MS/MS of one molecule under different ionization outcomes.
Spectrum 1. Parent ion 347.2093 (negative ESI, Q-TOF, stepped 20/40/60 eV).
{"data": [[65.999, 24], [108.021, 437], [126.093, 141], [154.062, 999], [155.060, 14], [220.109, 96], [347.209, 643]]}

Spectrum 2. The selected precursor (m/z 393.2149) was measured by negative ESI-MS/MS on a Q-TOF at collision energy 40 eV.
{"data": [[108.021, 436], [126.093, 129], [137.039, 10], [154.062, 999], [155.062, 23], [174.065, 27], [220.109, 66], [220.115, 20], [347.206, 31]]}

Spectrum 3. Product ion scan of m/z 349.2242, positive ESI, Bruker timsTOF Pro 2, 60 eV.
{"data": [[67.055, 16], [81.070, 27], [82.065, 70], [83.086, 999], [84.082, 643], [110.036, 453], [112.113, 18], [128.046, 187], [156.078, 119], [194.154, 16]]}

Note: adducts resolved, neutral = 348.2166 from 347.2093 as [M-H]-, 348.2167 from 393.2149 as [M+HCOO]-, 348.2169 from 349.2242 as [M+H]+.
What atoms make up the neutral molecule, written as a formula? C18H28N4O3. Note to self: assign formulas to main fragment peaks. from the [M+HCOO]- precursor, 347.206 C18H27N4O3-; 220.109 C11H14N3O2-; 154.062 C6H8N3O2-; 126.093 C7H12NO-; 108.021 C4H2N3O-. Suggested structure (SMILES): CCOC(=O)c1c[nH]n(C2CCN(C(=O)C3CCCCC3)CC2)c1=N. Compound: ethyl 2-(1-cyclohexanecarbonylpiperidin-4-yl)-3-imino-2,3-dihydro-1H-pyrazole-4-carboxylate.
